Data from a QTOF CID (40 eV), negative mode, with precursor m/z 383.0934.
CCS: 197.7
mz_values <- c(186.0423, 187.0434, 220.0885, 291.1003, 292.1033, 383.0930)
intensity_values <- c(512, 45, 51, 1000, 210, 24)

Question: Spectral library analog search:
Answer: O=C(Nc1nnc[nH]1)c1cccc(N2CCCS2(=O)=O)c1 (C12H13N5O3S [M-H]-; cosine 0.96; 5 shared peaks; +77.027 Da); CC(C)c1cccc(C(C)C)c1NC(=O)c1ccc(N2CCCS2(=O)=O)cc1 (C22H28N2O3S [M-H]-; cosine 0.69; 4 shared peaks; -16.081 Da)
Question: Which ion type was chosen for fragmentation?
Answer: [M-H]-
Question: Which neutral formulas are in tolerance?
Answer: C17H16N6O3S (+0.6 ppm), C14H17FN6O4S (-2.4 ppm), C13H20F3N4O2PS (+2.6 ppm), C13H25F4O2PS2 (+9.6 ppm); 172 CHNOPSFCl formulas within 10 ppm
Question: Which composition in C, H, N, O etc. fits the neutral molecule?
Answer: C17H16N6O3S
Question: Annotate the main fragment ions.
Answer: 291.1003 C15H11N6O-, 186.0423 C8H4N5O-
Question: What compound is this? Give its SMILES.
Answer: C1CN(c2cccc(C(=O)Nc3nnc(-c4ccccn4)[nH]3)c2)S(=O)(=O)C1
